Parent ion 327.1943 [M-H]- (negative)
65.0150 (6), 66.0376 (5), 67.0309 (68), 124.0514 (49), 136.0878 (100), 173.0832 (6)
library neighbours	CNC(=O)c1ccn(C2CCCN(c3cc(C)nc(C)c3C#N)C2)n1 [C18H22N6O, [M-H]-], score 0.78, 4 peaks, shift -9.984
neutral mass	328.2012
candidate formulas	C17H24N6O (+1.3 ppm), C9H28N8O3S (+3.3 ppm), C15H29N4O2P (-3.8 ppm), C16H29ClN4O (-4.3 ppm), C10H29N6O4P (+8.5 ppm); 25 CHNOPSFCl formulas within 10 ppm
formula	C17H24N6O
groups	amide; piperidine; pyrazole; pyrimidine
smiles	c1cn(C2CCCN(c3ccnc(C(C)C)n3)C2)nc1C(=O)NC
instrument	Bruker timsTOF Pro 2
collision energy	40 eV
ccs	185.2
